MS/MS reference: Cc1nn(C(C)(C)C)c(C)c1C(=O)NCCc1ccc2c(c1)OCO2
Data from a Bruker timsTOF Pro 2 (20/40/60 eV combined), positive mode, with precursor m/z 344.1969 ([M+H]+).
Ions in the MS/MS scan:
# mass/charge	abundance
91.055	15
95.060	3
96.068	3
97.076	22
119.050	9
123.056	98
149.060	11
288.135	100
344.197	5
CCS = 187.2
